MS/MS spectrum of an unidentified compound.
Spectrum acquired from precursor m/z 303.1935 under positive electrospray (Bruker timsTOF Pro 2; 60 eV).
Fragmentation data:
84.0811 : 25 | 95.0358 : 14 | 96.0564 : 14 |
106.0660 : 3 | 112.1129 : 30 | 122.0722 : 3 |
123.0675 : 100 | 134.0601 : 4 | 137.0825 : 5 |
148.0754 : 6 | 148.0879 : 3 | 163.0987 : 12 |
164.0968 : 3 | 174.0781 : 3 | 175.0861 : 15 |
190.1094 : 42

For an [M+H]+ ion, the uncharged species has mass 303.1935 - 1.0073 = 302.1862 Da.
10 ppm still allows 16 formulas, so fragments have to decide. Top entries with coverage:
C12H23FN6O2 -1.4 ppm, 70%
C15H22N6O +2.4 ppm, 100%
C14H26N2O5 +6.8 ppm, 88%
The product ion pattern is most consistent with C15H22N6O (mass error +2.4 ppm, RDBE 8).
So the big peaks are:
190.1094 C9H12N5+, loss of C6H11NO
112.1129 C7H14N+, loss of C8H9N5O
84.0811 C5H10N+, loss of C10H13N5O; tetrahydropyridinium (piperidine type)
Spectrum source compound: c1(CC)cc(NC(C)C(=O)N2CCCCC2)n2ncnc2n1, C15H22N6O.
